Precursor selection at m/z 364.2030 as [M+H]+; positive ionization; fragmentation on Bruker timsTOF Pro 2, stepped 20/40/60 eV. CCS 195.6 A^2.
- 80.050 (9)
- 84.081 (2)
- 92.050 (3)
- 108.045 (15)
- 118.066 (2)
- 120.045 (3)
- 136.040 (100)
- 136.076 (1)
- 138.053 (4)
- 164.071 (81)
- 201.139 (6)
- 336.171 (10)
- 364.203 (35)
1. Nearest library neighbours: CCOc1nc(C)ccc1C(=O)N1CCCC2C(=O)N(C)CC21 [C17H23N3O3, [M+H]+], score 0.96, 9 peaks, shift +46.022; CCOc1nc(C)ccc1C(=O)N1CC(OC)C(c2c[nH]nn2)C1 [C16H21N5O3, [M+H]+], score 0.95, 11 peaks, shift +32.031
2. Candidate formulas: C19H26FN3O3 (-0.3 ppm), C15H30F4NO2P (+1.9 ppm), C22H25N3O2 (+2.9 ppm), C12H23F2N9O2 (+4.0 ppm), C14H29N5O4S (+4.7 ppm); 41 CHNOPSFCl formulas within 10 ppm
3. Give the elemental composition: C22H25N3O2
4. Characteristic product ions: 84.081 = tetrahydropyridinium (piperidine type)
5. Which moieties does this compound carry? amide, benzene ring, pyridine, indole, piperidine
6. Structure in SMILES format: CCOc1nc(C)ccc1C(=O)N1CCC(c2c[nH]c3ccccc23)CC1
